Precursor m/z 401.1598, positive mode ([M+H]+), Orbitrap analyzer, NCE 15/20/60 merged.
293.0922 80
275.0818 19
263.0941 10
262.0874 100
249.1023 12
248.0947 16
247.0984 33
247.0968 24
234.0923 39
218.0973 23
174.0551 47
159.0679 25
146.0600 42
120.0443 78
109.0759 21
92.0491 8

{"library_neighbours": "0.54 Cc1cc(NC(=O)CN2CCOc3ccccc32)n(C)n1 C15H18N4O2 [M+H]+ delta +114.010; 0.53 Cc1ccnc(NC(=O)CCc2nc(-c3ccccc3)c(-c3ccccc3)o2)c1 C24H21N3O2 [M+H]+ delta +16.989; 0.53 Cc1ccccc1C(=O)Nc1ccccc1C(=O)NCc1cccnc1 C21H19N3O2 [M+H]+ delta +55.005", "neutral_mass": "400.1535", "formula": "C23H20N4O3", "groups": "phenol, nitro, benzene ring, pyridine", "smiles": "Cc1ccnc(NC(c2ccccc2[N+](=O)[O-])c2ccc3ccc(C)nc3c2O)c1", "name": "BoNT-IN-1"}
